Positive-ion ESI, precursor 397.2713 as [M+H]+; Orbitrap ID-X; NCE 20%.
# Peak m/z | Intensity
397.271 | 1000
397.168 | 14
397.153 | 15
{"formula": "C22H32N6O"}
